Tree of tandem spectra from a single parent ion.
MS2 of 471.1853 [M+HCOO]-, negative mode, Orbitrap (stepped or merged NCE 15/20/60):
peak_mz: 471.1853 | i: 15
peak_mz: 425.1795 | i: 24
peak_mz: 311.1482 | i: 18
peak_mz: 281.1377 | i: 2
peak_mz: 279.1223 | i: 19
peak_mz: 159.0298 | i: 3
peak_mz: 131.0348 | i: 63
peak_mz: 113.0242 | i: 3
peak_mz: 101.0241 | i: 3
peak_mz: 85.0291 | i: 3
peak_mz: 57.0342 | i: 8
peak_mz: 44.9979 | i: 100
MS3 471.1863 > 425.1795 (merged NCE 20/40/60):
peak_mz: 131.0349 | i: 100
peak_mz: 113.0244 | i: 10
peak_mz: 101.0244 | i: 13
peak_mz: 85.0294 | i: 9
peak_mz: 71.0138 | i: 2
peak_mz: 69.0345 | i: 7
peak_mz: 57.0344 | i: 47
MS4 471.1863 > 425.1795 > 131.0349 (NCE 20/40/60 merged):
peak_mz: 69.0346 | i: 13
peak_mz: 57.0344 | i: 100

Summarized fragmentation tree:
C22H31O11- -(CH2O2)-> C21H29O9- -(C16H22O5)-> C5H7O4-
Based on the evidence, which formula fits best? C21H30O9
Superclass/class: Lipids and lipid-like molecules > Prenol lipids > Sesquiterpenoids
Compound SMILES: C1(O)CCC(C=O)C2C(O)C(C(=C)C(=O)OC)C(OC(=O)C(=C)C(O)CO)CC12C
